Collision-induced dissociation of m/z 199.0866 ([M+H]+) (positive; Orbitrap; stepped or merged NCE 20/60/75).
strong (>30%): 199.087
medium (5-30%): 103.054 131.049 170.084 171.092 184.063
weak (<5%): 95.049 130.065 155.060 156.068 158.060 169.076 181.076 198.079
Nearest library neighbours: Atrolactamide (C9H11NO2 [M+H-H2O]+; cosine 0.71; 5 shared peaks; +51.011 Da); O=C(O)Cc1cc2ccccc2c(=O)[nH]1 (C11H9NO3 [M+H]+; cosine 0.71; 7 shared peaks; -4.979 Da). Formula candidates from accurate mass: C12H10N2O (+0.1 ppm), C4H12ClFN6 (-1.4 ppm). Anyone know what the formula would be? C12H10N2O. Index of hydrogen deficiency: 9. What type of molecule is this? Alkaloids and derivatives > Harmala alkaloids. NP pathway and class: Alkaloids / Tryptophan alkaloids / Carboline alkaloids. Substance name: Harmol. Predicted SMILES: Cc1[nH]ccc2c1[nH]c1cc(=O)ccc12. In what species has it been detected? Peganum harmala, Passiflora incarnata and 7 more.
